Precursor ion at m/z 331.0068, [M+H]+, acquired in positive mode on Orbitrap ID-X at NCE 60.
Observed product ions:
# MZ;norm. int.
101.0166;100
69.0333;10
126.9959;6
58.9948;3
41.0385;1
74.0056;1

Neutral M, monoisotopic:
329.9997
What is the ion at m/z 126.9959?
C4H3N2OS+
Identify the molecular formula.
C13H12Cl2N2O2S
Structural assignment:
O=C(CCCOc1ccc(Cl)cc1Cl)Nc1nccs1
